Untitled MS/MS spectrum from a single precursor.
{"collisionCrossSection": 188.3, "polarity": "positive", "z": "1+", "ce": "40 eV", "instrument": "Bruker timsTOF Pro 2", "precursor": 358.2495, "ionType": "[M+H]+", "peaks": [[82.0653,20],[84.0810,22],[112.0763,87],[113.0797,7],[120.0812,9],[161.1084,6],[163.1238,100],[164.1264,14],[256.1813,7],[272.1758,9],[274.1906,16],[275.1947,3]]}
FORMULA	C21H31N3O2
GROUPS	amide; aniline nitrogen; benzene ring; piperidine; piperazine
SMILES	CC(C)(C)C(=O)N1CCC(C(=O)N2CCN(c3ccccc3)CC2)CC1
